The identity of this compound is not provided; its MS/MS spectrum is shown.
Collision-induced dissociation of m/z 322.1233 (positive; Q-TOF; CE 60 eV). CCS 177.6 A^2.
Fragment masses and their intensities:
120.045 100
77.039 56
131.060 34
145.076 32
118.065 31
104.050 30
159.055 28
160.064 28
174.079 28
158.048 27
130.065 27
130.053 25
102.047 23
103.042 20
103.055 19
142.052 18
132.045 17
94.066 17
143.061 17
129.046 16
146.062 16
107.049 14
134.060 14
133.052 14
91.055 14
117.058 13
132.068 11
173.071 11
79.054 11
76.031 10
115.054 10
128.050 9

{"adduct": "[M+H]+", "formula": "C15H19N3O3S", "smiles": "COc1ccccc1-n1cc(S(=O)(=O)N(C)CC2CC2)cn1"}
